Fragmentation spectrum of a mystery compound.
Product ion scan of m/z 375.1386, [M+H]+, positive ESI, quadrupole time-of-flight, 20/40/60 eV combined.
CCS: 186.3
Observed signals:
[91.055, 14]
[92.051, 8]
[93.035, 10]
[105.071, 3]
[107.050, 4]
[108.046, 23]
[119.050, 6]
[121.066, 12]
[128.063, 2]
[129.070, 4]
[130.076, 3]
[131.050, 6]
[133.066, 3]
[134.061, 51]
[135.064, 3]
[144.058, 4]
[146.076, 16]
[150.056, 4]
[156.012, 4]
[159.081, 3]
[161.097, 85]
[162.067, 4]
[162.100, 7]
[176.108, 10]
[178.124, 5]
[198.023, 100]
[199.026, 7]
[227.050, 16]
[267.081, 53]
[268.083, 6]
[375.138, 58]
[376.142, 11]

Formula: C19H22N2O4S
Groups: amide; methoxy; sulfonamide; benzene ring; pyrrolidine
Smiles: COc1ccccc1C1CCN(S(=O)(=O)c2ccc(NC(C)=O)cc2)C1
Name: N-(4-{[3-(2-methoxyphenyl)pyrrolidin-1-yl]sulfonyl}phenyl)acetamide
